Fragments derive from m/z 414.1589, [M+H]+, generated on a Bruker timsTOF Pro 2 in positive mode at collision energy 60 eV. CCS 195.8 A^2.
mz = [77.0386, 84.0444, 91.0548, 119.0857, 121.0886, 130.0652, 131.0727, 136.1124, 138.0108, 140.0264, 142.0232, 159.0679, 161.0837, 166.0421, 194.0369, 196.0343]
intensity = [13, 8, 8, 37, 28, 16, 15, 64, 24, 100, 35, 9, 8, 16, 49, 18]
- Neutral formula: C22H24ClN3O3
- SMILES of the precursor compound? Cc1cc(C)c(NC(=O)CNC(=O)C2CC(=O)N(c3ccccc3Cl)C2)c(C)c1
